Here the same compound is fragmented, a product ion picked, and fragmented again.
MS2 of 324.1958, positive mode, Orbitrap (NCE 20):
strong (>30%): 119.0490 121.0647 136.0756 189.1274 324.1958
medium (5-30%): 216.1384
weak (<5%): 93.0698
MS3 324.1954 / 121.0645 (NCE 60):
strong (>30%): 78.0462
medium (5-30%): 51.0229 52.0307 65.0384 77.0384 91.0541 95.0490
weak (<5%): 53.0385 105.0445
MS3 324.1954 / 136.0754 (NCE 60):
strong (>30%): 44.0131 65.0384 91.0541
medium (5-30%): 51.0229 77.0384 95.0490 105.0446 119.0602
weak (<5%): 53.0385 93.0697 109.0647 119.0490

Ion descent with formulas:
C21H26NO2+, minus C13H17NO gives C8H9O+
C21H26NO2+, minus C13H16O gives C8H10NO+
{"adduct": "[M+H]+", "formula": "C21H25NO2", "smiles": "COc1ccc(C2(CNC(=O)c3ccc(C)cc3)CCCC2)cc1"}
